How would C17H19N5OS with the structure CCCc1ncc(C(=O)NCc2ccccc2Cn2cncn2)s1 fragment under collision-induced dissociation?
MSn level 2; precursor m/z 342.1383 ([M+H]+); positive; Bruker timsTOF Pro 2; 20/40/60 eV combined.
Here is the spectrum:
342.1387:9[C17H20N5OS+] 273.1062:55[C15H17N2OS+] 230.1006:3 172.0881:2[C10H10N3+] 154.0327:92[C7H8NOS+] 128.0632:3 126.0380:100[C6H8NS+] 118.0659:6[C8H8N+] 83.9910:7[C3H2NS+]
